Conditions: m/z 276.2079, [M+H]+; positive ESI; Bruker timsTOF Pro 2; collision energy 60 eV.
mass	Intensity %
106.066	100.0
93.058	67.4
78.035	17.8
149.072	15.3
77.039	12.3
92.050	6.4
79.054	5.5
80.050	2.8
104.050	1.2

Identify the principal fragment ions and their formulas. 149.072 C8H9N2O+; 106.066 C7H8N+; 93.058 C6H7N+; 92.050 C6H6N+; 79.054 C6H7+; 78.035 C5H4N+; 77.039 C6H5+
Elemental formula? C16H25N3O
Structure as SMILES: CC1CCN(C(=O)NCCc2cccnc2)CC(C)C1
